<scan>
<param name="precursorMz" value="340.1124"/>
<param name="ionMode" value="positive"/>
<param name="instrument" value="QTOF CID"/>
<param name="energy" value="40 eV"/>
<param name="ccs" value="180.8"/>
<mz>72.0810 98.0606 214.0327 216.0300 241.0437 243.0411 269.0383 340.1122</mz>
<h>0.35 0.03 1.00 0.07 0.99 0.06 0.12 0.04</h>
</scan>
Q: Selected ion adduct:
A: [M+H]+
Q: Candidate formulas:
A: C13H20F2NO5P (+1.2 ppm), C18H17N3O2S (+2.9 ppm), C8H21ClF2N5O3P (+3.7 ppm), C12H17ClF3N5O (-6.6 ppm), C13H17F4N3OS (+6.7 ppm); 75 CHNOPSFCl formulas within 10 ppm
Q: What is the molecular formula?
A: C18H17N3O2S
Q: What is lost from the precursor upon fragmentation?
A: C4H9N (pyrrolidine) to 269.0383
Q: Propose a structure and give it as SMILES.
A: O=C(Cc1nc2scc(-c3ccccc3)c2c(=O)[nH]1)N1CCCC1
